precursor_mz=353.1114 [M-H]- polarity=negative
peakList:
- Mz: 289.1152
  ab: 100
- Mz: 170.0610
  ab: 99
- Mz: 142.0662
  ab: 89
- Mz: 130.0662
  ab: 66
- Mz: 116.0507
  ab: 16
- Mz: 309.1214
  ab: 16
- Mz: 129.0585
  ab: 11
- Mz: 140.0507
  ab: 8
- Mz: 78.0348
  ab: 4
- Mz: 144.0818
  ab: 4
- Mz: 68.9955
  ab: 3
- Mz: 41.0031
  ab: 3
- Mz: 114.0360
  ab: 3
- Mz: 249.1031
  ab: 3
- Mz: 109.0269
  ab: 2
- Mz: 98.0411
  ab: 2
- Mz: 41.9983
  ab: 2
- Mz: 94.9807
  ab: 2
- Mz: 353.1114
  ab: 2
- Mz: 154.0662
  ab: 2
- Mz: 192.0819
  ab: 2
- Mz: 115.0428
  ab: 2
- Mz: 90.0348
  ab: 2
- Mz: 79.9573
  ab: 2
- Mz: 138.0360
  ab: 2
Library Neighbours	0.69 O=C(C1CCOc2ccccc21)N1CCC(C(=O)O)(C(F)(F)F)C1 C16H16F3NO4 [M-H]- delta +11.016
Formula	C17H17F3N2O3
Precursor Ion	C17H16F3N2O3-
Fragments	289.1152 C16H15F2N2O-; 170.0610 C11H8NO-; 142.0662 C10H8N-; 130.0662 C9H8N-; 116.0507 C8H6N-
Smiles	Cc1cc2ccccc2n1CC(=O)N1CCC(C(=O)O)(C(F)(F)F)C1
Instrument	Orbitrap ID-X, MSn scans merged into one pseudo-MS2
Collision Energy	stepped or merged NCE 15/20/40/60
